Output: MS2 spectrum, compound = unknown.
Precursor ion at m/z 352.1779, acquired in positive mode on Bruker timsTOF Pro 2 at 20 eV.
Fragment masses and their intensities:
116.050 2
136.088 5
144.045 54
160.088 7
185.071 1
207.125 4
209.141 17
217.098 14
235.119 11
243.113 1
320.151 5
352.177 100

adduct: [M+H]+
neutral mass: 351.1695
precursor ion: C19H22N5O2+
formula: C19H21N5O2
rdbe: 12
smiles: COC1CC(c2nc(C3CC3)n[nH]2)N(C(=O)c2cccc3cc[nH]c23)C1
